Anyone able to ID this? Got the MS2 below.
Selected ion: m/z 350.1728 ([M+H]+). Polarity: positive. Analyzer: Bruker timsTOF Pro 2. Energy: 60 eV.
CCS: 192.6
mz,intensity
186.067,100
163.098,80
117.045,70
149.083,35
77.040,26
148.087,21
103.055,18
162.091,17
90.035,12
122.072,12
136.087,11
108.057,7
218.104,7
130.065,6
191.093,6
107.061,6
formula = C18H19N7O
smiles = CNc1cc2c(nn1)CCN(C(=O)c1nn(-c3ccccc3)nc1C)C2
